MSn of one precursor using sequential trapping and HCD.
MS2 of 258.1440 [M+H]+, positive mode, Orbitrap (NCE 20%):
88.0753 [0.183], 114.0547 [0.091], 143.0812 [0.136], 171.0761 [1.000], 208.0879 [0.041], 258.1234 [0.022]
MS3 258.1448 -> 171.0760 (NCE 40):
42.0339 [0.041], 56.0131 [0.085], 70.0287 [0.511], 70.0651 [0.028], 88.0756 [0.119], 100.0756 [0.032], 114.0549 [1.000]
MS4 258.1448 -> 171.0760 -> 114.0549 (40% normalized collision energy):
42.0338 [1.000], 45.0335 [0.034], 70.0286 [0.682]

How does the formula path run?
C11H20N3O4+ -(C4H9NO)-> C7H11N2O3+ -(C2H3NO)-> C5H8NO2+
Which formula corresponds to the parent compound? C11H19N3O4
What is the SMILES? O=C(CNC(=O)N1CCOCC1)N1CCOCC1
